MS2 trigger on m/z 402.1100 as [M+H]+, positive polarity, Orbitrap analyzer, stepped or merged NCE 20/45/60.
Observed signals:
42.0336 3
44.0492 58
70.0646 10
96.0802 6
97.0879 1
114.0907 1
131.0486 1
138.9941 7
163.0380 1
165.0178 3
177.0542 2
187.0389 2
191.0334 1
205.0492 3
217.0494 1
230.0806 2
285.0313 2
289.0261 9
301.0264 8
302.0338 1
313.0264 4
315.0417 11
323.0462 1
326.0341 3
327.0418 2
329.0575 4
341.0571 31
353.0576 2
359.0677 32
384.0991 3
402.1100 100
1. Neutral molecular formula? C21H20ClNO5
2. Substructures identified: phenol, alcohol, tertiary amine, benzene ring, pyrrolidine, aryl chloride
3. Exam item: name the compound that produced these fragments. riviciclib
4. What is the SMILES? CN1CCC(c2c(O)cc(O)c3c(=O)cc(-c4ccccc4Cl)oc23)C1CO
